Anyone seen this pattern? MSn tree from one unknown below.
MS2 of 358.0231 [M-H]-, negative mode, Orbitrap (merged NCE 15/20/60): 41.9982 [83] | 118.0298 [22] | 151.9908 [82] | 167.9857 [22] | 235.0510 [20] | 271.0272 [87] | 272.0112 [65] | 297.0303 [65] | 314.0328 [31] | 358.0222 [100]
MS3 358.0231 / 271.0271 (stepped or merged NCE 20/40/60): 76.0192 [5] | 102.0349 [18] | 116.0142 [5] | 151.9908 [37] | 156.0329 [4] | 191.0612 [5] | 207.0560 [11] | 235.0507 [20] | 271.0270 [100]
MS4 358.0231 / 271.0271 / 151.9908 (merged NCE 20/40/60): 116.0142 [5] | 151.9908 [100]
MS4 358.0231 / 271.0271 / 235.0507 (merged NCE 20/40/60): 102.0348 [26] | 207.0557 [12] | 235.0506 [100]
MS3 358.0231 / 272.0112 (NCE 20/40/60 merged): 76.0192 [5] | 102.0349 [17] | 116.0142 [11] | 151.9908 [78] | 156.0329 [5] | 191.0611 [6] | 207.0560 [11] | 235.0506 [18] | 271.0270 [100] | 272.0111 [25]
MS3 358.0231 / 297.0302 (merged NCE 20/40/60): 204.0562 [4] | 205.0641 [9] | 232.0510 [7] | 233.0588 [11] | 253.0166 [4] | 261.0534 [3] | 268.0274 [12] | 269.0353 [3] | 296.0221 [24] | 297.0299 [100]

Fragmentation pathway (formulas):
C16H9ClN3O5-, minus C2HNO3 gives C14H8ClN2O2-, minus ClH gives C14H7N2O2-
C16H9ClN3O5-, minus C2H2N2O2 gives C14H7ClNO3-
C16H9ClN3O5-, minus CHO3 gives C15H8ClN3O2-
{"formula": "C16H10ClN3O5", "class": "Amino acids, peptides, and analogues", "smiles": "O=C1NC(=O)C(c2ccccc2[N+](=O)[O-])=C1Nc1ccc(O)c(Cl)c1"}
